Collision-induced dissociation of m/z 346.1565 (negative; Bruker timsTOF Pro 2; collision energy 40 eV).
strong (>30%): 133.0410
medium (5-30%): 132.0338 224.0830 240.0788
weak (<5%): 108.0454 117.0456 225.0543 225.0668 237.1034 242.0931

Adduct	[M-H]-
Neutral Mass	347.1634
Precursor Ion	C21H20N3O2-
Fragments	240.0788 C13H10N3O2-; 237.1034 C15H13N2O-; 224.0830 C13H10N3O-; 133.0410 C7H5N2O-; 132.0338 C7H4N2O-; 108.0454 C6H6NO-
Formula	C21H21N3O2
Rdbe	13
Groups	amide; aniline nitrogen; benzene ring; pyridine
Smiles	C(Nc1ccccc1NC(=O)c1ccc(=O)n(C)c1)c1ccccc1C
